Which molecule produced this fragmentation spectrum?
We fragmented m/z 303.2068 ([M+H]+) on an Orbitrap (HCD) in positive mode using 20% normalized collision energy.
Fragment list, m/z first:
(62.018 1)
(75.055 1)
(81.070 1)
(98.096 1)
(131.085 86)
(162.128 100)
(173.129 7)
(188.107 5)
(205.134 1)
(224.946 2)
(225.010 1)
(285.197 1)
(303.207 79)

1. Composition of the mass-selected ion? C18H27N2O2+
2. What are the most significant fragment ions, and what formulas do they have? 188.107 C12H14NO+, 173.129 C8H17N2O2+, 162.128 C11H16N+, 131.085 C10H11+
3. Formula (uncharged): C18H26N2O2
4. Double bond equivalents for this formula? 7
5. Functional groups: alcohol, urea, benzene ring
6. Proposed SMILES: CN(C(=O)NC1CCC(O)CC1)C1CCc2ccccc2C1
